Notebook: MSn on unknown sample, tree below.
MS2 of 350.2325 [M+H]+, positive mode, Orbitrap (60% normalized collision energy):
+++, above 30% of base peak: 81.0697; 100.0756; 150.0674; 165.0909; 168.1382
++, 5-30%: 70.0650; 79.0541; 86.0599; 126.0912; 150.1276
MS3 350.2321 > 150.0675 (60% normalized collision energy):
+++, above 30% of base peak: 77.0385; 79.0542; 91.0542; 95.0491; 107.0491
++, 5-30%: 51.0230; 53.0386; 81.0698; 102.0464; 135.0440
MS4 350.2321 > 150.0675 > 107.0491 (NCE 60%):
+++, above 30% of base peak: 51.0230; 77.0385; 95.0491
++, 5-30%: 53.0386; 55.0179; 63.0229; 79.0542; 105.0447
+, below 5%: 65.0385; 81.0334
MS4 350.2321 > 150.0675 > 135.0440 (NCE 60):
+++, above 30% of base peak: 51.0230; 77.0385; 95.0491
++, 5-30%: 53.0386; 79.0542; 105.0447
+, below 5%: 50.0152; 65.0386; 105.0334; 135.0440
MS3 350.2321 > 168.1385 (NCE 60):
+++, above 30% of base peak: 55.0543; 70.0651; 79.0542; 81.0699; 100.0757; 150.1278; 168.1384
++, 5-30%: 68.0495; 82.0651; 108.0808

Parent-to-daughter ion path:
C20H32NO4+ -(C11H22NO2)-> C9H10O2+ -(C2H3O)-> C7H7O+
C20H32NO4+ -(C11H22NO2)-> C9H10O2+ -(CH3)-> C8H7O2+
C20H32NO4+ -(C10H14O3)-> C10H18NO+
Formula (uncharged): C20H31NO4
Chemotaxonomic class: Benzenoids > Phenols > Tyrosols and derivatives
Connectivity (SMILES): COc1ccc(CCOC2CCCCC2N2CCC(O)C2)cc1OC
Can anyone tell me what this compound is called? Vernakalant
